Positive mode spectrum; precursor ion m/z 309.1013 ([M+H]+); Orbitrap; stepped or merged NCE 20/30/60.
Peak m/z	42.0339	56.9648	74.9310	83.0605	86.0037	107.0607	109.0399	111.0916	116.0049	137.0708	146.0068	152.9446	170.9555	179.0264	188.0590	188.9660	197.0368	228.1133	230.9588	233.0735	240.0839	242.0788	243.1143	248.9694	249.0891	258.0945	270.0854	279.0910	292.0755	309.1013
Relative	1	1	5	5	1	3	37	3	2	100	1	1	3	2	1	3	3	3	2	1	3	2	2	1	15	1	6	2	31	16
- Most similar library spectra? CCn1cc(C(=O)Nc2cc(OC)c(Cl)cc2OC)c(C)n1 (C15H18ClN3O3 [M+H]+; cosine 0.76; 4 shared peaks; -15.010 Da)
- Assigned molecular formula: C13H16N4O3S
- What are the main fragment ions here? 292.0755 C13H14N3O3S+, 137.0708 C7H9N2O+, 109.0399 C5H5N2O+
- Give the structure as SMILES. CCn1ncc(C(=O)Nc2ccc(S(N)(=O)=O)cc2)c1C
- Proposed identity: 1-ethyl-5-methyl-N-(4-sulfamoylphenyl)-1H-pyrazole-4-carboxamide
